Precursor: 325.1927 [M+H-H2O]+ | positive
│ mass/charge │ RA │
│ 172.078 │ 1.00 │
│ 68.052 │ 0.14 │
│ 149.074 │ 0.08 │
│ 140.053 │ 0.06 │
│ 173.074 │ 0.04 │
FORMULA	C20H26N2O3
SMILES	CCn1cc(C(=O)N2CCCC2C2COCCC2O)c2ccccc21
INSTRUMENT	Bruker timsTOF Pro 2
COLLISION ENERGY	40 eV
CCS	178.6
